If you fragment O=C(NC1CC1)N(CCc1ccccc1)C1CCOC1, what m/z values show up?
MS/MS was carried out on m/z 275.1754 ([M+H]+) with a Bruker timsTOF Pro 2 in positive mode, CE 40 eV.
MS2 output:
77.0390 8 [C6H5+], 79.0545 11 [C6H7+], 103.0547 10 [C8H7+], 105.0703 100 [C8H9+]
CCS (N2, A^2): 159.9
